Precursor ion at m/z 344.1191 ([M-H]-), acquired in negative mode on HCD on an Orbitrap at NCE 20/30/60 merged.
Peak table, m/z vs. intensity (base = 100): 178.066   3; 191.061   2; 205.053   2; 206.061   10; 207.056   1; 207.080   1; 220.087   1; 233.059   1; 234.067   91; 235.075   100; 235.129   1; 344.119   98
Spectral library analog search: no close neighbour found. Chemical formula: C21H16FN3O. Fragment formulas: 235.075 C14H9N3O-, 234.067 C14H8N3O-. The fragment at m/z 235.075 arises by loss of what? C7H6F. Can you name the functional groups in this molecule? benzene ring, pyridine, pyrazole, aryl fluoride. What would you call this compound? LolCDE-IN-1. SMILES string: Fc1ccc(COc2cccc(-c3[nH]ncc3-c3ccncc3)c2)cc1.
